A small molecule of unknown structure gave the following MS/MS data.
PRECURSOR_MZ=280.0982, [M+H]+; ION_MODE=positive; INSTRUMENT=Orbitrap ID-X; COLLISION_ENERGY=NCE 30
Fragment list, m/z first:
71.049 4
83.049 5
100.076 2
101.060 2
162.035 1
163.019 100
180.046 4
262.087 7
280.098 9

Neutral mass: 279.0907. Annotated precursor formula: C14H15FNO4+. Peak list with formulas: 262.087 C14H13FNO3+, 180.046 C9H7FNO2+, 163.019 C9H4FO2+, 83.049 C5H7O+, 71.049 C4H7O+. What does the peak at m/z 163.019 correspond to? C9H4FO2+. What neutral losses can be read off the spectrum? H2O (water) to 262.087. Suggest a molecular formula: C14H14FNO4. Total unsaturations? 8. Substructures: amide; alcohol; benzene ring; furan; aryl fluoride. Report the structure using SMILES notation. O=C(NC1(CO)CCOC1)c1cc(F)cc2ccoc12.
